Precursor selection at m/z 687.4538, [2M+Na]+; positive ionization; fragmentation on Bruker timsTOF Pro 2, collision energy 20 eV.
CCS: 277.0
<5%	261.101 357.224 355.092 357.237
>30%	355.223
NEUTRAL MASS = 332.2325
FORMULA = C17H28N6O
PRECURSOR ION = C34H56N12NaO2+
GROUPS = urea; pyrazole
SMILES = CCC(NC(=O)Nc1c(C)nn(C(C)C)c1C)c1cnn(CC)c1
